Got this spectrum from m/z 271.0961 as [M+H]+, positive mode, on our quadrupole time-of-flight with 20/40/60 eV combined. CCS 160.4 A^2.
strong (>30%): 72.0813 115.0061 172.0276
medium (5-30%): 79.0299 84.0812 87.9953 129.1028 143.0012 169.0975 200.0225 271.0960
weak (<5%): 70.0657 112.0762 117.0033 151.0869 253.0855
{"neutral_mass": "270.0884", "precursor_ion": "C11H16ClN4O2+", "fragments": "200.0225 C7H7ClN3O2+, 172.0276 C6H7ClN3O+, 169.0975 C8H13N2O2+, 143.0012 C5H4ClN2O+, 129.1028 C6H13N2O+, 115.0061 C4H4ClN2+, 84.0812 C5H10N+, 72.0813 C4H10N+", "neutral_losses": "C4H9N (pyrrolidine) to 200.0225", "formula": "C11H15ClN4O2", "smiles": "O=C(Cn1cc(Cl)cn1)NCC(=O)N1CCCC1", "name": "2-(4-chloro-1H-pyrazol-1-yl)-N-[2-oxo-2-(pyrrolidin-1-yl)ethyl]acetamide"}
